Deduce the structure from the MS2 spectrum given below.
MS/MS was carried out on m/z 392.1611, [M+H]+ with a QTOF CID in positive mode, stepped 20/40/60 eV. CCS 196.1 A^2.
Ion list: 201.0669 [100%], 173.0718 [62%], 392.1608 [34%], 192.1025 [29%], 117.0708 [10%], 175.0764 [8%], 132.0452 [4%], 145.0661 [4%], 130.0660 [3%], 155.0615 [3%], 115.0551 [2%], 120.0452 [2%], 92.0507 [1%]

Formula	C22H21N3O4
Smiles	O=C(CCc1nc2ccccc2c(=O)[nH]1)N1CCCC1c1ccc2c(c1)OCO2
Name	2-{3-[2-(1,3-dioxaindan-5-yl)pyrrolidin-1-yl]-3-oxopropyl}-3,4-dihydroquinazolin-4-one
